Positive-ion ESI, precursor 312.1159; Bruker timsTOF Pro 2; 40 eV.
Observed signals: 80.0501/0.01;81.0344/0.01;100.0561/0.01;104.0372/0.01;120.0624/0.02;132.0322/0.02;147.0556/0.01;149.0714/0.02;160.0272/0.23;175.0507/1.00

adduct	[M+H]+
formula	C14H15F2N3O3
fragments	175.0507 C9H7N2O2+, 160.0272 C8H4N2O2+
smiles	COc1cccn2ncc(C(=O)N3CC(O)CC(F)(F)C3)c12
